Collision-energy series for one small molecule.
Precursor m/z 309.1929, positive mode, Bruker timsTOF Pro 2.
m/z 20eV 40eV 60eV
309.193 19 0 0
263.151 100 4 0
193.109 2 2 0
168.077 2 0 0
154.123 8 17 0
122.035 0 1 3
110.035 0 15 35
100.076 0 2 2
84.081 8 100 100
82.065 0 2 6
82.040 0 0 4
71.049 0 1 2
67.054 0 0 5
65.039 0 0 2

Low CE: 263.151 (C13H19N4O2+) most intense. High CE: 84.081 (C5H10N+) most intense.
adduct	[M+H]+
fragments	263.151 C13H19N4O2+; 154.123 C9H16NO+; 110.035 C4H4N3O+; 84.081 C5H10N+
formula	C15H24N4O3
smiles	CCCC(=O)N1CCC(n2cnc(C(=O)OCC)c2N)CC1
